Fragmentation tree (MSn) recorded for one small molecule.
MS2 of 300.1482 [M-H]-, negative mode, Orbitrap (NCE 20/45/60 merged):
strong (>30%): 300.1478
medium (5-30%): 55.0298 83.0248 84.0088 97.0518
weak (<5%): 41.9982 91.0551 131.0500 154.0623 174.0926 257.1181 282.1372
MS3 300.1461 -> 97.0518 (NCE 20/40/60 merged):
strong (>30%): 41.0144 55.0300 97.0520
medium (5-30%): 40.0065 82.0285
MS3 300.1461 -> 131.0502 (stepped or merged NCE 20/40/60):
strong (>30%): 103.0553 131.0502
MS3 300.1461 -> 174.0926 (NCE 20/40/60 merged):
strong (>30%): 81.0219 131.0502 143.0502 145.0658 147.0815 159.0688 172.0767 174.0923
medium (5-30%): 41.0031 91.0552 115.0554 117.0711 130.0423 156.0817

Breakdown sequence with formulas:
C15H18N5O2- -(C12H13NO2)-> C3H5N4-
C15H18N5O2- -(C6H11N5O)-> C9H7O-
C15H18N5O2- -(C4H6N4O)-> C11H12NO-
1. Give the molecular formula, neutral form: C15H19N5O2
2. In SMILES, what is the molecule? Cn1nncc1NC(=O)N1CC(O)C(Cc2ccccc2)C1
